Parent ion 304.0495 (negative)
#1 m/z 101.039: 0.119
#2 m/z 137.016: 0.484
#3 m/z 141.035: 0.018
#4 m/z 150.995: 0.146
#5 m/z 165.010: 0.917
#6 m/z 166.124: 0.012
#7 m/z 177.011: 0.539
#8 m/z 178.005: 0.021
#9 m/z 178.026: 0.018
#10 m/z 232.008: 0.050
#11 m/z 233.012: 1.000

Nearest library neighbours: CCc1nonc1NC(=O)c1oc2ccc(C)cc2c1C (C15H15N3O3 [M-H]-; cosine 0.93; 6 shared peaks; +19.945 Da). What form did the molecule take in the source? [M-H]-. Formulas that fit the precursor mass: C14H12ClN3O3 (+0.2 ppm), C13H12N3O4P (+0.8 ppm), C15H7F4N3 (-2.7 ppm), C10H5F2N9O (-5.7 ppm); 58 CHNOPSFCl formulas within 10 ppm. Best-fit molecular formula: C14H12ClN3O3. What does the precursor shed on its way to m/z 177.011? C4H5N3O2. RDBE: 10. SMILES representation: CCc1nonc1NC(=O)c1oc2ccc(Cl)cc2c1C. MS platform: Bruker timsTOF Pro 2. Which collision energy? 40 eV. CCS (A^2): 170.3.
